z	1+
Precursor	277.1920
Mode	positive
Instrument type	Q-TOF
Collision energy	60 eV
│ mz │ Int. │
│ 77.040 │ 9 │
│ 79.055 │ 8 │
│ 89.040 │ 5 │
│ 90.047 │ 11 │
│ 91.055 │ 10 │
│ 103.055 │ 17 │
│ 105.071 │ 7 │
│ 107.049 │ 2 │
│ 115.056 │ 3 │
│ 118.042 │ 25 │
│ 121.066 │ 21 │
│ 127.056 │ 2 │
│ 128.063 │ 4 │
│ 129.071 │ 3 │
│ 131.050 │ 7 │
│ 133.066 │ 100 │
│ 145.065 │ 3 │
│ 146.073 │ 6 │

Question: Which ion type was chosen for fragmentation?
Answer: [M+H]+
Question: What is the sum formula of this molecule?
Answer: C16H24N2O2
Question: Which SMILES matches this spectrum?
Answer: CNC(=O)CCN1CCC(c2ccc(OC)cc2)CC1
Question: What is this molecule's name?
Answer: 3-[4-(4-methoxyphenyl)piperidin-1-yl]-N-methylpropanamide
